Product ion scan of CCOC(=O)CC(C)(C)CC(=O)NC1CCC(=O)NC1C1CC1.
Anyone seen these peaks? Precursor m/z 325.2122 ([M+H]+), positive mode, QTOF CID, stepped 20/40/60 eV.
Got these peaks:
279.171 (100, C15H23N2O3+), 171.103 (85, C9H15O3+), 138.092 (69, C8H12NO+), 325.212 (43, C17H29N2O4+), 115.076 (43, C6H11O2+), 143.071 (36, C7H11O3+), 262.145 (28, C15H20NO3+), 155.118 (19, C8H15N2O+), 121.065 (15, C8H9O+), 143.107 (14, C8H15O2+), 73.066 (14, C4H9O+), 308.186 (11, C17H26NO4+), 137.108 (9, C8H13N2+), 97.065 (9, C6H9O+), 142.087 (8, C7H12NO2+), 110.097 (6, C7H12N+), 93.071 (6, C7H9+), 234.148 (5, C14H20NO2+), 114.092 (5, C6H12NO+), 83.049 (4, C5H7O+)
Collision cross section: 182.4
